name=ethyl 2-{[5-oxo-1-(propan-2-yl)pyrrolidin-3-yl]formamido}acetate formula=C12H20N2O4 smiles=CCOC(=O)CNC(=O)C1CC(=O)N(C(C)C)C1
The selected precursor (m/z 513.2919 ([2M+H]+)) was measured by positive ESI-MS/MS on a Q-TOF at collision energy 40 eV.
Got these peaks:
# abundant (> 30 %)
257.150 [C12H21N2O4+]
# less abundant (5–30 %)
215.104 [C9H15N2O4+], 186.076 [C8H12NO4+], 169.059 [C7H9N2O3+], 141.066 [C6H9N2O2+], 140.033 [C6H6NO3+], 84.044 [C4H6NO+], 72.081 [C4H10N+]
# low abundance (≤ 5 %)
104.070 [C4H10NO2+]
Collision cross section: 224.9
